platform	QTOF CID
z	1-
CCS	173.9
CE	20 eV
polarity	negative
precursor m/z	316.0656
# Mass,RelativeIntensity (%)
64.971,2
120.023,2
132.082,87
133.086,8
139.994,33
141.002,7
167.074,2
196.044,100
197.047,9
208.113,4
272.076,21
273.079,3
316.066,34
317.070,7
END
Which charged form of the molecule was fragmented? [M-H]-. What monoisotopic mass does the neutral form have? 317.0722. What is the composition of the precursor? C16H14NO4S-. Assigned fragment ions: 272.076 C15H14NO2S-, 196.044 C9H10NO2S-, 141.002 C6H5O2S-, 139.994 C6H4O2S-, 132.082 C9H10N-. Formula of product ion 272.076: C15H14NO2S-. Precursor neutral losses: CO2 (carbon dioxide) to 272.076. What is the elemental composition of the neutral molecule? C16H15NO4S. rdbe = 10. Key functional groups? carboxylic acid, aniline nitrogen, sulfonamide, benzene ring. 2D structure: C=CCN(c1ccccc1)S(=O)(=O)c1cccc(C(=O)O)c1.
